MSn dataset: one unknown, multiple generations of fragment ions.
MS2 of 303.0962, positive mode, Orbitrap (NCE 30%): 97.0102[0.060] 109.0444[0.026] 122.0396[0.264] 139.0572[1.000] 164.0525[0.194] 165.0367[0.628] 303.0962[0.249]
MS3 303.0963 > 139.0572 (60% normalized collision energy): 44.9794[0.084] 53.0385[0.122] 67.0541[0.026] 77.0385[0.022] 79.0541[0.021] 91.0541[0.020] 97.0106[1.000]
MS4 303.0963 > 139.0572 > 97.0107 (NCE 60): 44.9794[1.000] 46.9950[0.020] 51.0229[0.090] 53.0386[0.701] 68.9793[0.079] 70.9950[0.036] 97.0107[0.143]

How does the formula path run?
C16H16FN2OS+ -(C8H5FN2O)-> C8H11S+ -(C3H6)-> C5H5S+
adduct	[M+H]+
formula	C16H15FN2OS
smiles	O=C(NN=Cc1cccc(F)c1)c1csc2c1CCCC2
